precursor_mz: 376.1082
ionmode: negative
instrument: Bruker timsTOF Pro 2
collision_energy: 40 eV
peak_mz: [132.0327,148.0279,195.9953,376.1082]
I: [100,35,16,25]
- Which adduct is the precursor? [M-H]-
- Possible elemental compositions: C16H19N5O4S (-0.8 ppm), C17H20FN5S2 (+2.8 ppm), C12H12F5N9 (+5.0 ppm), C9H19ClF3N9S (+8.0 ppm), C17H17F2N5OS (+8.7 ppm); 118 CHNOPSFCl formulas within 10 ppm
- Which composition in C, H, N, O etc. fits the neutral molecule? C16H19N5O4S
- Rings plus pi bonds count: 10
- Any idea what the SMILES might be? CCn1cc(C2CN(S(=O)(=O)c3ccc4[nH]c(=O)[nH]c4c3)CCO2)cn1
